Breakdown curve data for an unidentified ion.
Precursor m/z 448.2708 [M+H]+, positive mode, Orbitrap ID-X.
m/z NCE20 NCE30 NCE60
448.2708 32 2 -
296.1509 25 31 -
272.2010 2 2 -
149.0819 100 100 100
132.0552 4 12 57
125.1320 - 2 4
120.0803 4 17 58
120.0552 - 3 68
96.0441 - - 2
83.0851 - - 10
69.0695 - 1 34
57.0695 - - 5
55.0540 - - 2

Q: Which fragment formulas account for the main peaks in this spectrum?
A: 296.1509 C16H18N5O+, 149.0819 C7H9N4+, 132.0552 C7H6N3+, 120.0803 C8H10N+, 120.0552 C6H6N3+, 69.0695 C5H9+
Q: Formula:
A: C26H33N5O2
Q: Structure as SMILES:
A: c1(CNC(=O)C(Cc2ccccc2)NC(=O)C2CCC(C(C)C)CC2)nnc2ccccn12
